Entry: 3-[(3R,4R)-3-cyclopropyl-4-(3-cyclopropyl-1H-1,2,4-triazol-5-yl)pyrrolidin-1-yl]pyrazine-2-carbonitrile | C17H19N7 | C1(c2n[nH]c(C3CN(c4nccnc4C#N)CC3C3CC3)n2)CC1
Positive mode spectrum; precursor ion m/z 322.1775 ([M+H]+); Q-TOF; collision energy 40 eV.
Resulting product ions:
-----
213.1134 [26.1] = C12H13N4+
202.1345 [25.8] = C12H16N3+
196.0876 [31.1] = C12H10N3+
190.1344 [100.0] = C11H16N3+
174.1033 [28.3] = C10H12N3+
171.0669 [41.2] = C9H7N4+
160.0874 [25.2] = C9H10N3+
148.0874 [61.3] = C8H10N3+
136.0874 [45.6] = C7H10N3+
133.0511 [50.4] = C6H5N4+
122.0717 [21.1] = C6H8N3+
110.0717 [41.8] = C5H8N3+
-----
